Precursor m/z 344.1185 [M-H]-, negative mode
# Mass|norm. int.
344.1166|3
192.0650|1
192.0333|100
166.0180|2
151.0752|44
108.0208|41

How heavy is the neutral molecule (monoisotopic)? 345.1259
Neutral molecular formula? C16H19N5O2S
Class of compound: Purines and purine derivatives
Structure, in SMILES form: C(COc1ccc(OCCC)cc1)Sc1nc2ncnc(N)c2[nH]1
Record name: 8-{[2-(4-propoxyphenoxy)ethyl]sulfanyl}-9H-purin-6-amine
Instrument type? Orbitrap ID-X
Which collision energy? NCE 20
